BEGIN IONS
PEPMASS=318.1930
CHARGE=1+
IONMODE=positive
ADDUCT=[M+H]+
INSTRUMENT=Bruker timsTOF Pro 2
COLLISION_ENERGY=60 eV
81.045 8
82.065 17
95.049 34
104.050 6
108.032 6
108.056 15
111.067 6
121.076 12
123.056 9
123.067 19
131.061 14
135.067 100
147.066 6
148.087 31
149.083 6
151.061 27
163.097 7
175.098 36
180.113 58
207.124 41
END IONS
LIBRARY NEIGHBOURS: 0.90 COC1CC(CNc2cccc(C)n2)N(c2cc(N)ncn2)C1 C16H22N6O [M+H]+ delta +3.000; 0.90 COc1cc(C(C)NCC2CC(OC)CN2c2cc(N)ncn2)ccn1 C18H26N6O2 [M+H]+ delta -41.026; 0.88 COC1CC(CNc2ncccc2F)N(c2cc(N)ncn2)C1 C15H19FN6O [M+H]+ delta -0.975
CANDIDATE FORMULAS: C16H23N5O2 (+1.7 ppm), C13H27ClF3N3 (+3.7 ppm), C11H21F2N9 (-9.7 ppm); 15 CHNOPSFCl formulas within 10 ppm
FORMULA: C16H23N5O2
SMILES: C1C(OC)CC(CNC(=O)C=C2CCC2)N1c1cc(N)ncn1
